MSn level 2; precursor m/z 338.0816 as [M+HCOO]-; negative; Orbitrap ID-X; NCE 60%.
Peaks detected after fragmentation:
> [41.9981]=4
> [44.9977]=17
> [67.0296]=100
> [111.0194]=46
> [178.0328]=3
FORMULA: C13H15N3O3S
GROUPS: carboxylic acid, amide, thiophene, imidazole
SMILES: CCc1ccc(C(=O)NCCn2cnc(C(=O)O)c2)s1
NAME: 1-{2-[(5-ethylthiophen-2-yl)formamido]ethyl}-1H-imidazole-4-carboxylic acid
